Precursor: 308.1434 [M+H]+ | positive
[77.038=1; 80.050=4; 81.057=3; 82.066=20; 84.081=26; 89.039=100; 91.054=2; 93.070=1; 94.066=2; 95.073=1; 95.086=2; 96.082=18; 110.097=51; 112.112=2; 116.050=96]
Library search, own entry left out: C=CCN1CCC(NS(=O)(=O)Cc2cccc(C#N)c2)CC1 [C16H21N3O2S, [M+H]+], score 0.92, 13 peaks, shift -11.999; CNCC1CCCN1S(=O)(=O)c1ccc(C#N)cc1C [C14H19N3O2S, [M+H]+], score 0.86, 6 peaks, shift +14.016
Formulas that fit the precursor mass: C12H22FN3O3S (-1.5 ppm), C9H20F3N3O5 (+2.0 ppm), C15H21N3O2S (+2.2 ppm), C12H19F2N3O4 (+5.7 ppm), C17H22ClNO2 (+7.2 ppm); 30 CHNOPSFCl formulas within 10 ppm
Formula: C15H21N3O2S
Q: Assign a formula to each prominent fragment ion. 116.050 C8H6N+, 110.097 C7H12N+, 89.039 C7H5+, 84.081 C5H10N+, 82.066 C5H8N+
Which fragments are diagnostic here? 84.081 = tetrahydropyridinium (piperidine type)
Enter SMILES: Cc1cc(C#N)ccc1S(=O)(=O)N1CCCCC1C(C)N
Record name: 4-{[2-(1-aminoethyl)piperidin-1-yl]sulfonyl}-3-methylbenzonitrile
Instrument: Bruker timsTOF Pro 2
CE: 60 eV
CCS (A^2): 173.5
